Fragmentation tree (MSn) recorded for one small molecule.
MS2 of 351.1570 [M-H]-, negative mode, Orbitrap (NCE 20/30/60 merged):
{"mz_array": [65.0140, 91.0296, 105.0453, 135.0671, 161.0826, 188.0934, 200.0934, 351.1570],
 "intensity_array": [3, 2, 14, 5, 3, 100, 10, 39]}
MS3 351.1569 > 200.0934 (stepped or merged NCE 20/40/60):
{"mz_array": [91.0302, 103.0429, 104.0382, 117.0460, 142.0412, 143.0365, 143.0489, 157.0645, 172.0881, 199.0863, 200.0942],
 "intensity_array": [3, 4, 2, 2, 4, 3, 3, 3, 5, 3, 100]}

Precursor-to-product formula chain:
C18H19N6O2- -(C8H9NO2)-> C10H10N5-
{"formula": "C18H20N6O2", "smiles": "CCc1nc(C2CN(C(=O)c3ccc(OC)cc3)Cc3cn[nH]c32)n[nH]1"}
